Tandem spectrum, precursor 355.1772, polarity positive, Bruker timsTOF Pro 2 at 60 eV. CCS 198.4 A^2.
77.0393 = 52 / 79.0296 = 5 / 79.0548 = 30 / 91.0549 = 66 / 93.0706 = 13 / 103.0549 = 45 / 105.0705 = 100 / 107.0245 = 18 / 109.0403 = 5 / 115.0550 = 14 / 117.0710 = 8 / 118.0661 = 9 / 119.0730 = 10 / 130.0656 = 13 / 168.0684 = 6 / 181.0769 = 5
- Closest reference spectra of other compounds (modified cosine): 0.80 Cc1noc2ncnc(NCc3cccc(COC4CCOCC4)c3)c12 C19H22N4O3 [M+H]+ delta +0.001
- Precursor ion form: [M+H]+
- Monoisotopic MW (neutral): 354.1692
- Which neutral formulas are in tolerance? C19H22N4O3 (+2.1 ppm), C17H19FN8 (-4.9 ppm), C19H27FO3S (+9.7 ppm); 51 CHNOPSFCl formulas within 10 ppm
- Predicted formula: C19H22N4O3
- Assigned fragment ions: 130.0656 C9H8N+, 115.0550 C9H7+, 105.0705 C8H9+, 103.0549 C8H7+, 93.0706 C7H9+, 91.0549 C7H7+, 79.0548 C6H7+, 77.0393 C6H5+
- What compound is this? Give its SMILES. Cc1noc2ncnc(NCc3ccc(COC4CCOCC4)cc3)c12
